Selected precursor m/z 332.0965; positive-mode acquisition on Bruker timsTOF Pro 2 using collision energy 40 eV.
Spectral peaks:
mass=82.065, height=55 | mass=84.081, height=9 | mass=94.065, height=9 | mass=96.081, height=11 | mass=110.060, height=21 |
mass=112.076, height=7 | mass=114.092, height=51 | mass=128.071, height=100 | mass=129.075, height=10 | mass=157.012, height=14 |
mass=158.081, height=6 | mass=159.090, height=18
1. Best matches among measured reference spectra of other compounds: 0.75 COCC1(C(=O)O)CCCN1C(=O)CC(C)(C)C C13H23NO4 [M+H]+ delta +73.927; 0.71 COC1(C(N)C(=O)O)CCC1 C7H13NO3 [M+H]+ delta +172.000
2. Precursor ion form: [M+H]+
3. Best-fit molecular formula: C14H18FNO5S
4. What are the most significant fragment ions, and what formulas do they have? 159.090 C7H13NO3+; 128.071 C6H10NO2+; 114.092 C6H12NO+; 110.060 C6H8NO+; 82.065 C5H8N+
5. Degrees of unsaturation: 6
6. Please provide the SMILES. O=C(O)C1COC(C)(C)CN1S(=O)(=O)c1ccc(C)c(F)c1
